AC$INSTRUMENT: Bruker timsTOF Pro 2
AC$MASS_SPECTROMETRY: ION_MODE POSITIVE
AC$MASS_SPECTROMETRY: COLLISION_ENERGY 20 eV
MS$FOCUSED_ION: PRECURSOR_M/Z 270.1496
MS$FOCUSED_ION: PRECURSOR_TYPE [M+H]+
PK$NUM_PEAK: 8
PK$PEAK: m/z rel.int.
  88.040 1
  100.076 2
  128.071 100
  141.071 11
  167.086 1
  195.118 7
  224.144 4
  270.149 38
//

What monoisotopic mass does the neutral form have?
269.1416
Precursor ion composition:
C17H20NO2+
Write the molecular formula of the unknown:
C17H19NO2
What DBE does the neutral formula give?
9
Putative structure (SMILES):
O=C(O)CN1CCCC1Cc1ccc2ccccc2c1
